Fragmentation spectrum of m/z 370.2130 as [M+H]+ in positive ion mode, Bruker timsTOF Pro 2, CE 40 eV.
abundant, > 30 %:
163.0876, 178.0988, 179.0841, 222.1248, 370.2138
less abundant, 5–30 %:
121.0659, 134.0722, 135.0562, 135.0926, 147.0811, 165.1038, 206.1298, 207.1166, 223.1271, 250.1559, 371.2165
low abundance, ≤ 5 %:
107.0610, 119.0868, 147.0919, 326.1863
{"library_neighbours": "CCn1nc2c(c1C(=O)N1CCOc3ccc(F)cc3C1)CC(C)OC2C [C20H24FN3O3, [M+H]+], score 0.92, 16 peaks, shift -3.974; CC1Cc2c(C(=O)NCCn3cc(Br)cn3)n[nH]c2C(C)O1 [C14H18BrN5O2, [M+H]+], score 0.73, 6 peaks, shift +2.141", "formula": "C21H27N3O3", "smiles": "CCn1nc2c(c1C(=O)N1CCOc3ccc(C)cc3C1)CC(C)OC2C"}
